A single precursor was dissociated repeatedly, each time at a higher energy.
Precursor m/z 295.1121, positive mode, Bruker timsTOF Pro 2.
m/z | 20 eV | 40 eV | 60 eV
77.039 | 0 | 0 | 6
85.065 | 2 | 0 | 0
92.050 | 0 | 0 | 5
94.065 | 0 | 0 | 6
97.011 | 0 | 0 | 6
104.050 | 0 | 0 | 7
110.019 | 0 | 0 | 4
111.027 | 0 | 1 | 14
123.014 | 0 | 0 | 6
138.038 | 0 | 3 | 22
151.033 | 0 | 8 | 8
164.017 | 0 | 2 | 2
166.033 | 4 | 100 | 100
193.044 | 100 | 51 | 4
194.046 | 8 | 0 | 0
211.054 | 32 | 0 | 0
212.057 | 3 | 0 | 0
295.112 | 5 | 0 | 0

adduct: [M+H]+
fragments: 211.054 C9H11N2O2S+; 193.044 C9H9N2OS+
formula: C14H18N2O3S
smiles: C(CC)CC(=O)OCc1nc2sc(C)c(C)c2c(=O)[nH]1
